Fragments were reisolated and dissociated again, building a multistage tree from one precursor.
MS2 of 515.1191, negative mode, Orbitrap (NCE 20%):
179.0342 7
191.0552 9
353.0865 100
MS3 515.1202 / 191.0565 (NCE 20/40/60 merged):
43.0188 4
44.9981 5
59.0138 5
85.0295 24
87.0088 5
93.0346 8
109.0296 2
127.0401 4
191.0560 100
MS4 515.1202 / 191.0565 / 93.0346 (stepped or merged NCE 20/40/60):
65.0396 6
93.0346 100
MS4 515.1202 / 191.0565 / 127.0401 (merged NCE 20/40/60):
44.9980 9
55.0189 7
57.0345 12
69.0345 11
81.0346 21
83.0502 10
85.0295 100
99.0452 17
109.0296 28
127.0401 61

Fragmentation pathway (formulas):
C25H23O12-, minus C18H12O6 gives C7H11O6-, minus CH6O5 gives C6H5O-
C25H23O12-, minus C18H12O6 gives C7H11O6-, minus CH4O3 gives C6H7O3-
1. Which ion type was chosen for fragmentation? [M-H]-
2. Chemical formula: C25H24O12
3. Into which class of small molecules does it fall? Organooxygen compounds / Alcohols and polyols
4. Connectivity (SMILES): O=C(C=Cc1ccc(O)c(O)c1)OC1CC(O)(C(=O)O)CC(OC(=O)C=Cc2ccc(O)c(O)c2)C1O
5. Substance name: Dicaffeoylquinic acid
